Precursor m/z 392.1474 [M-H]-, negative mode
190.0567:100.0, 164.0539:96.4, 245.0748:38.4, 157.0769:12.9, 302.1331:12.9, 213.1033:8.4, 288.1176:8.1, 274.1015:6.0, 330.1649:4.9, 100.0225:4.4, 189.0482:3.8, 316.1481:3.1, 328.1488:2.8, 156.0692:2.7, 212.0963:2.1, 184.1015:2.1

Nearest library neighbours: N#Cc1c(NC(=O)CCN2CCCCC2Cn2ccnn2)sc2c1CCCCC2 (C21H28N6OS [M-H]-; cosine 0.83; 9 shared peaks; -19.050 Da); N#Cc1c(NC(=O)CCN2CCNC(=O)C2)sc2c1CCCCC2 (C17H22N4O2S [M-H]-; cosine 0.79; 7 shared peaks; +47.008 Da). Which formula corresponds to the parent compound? C19H27N3O2S2. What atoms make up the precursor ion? C19H26N3O2S2-. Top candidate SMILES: CC1(C)CS(=O)CCN1CCC(=O)Nc1sc2c(c1C#N)CCCCC2. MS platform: Bruker timsTOF Pro 2. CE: 60 eV. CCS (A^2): 199.0.
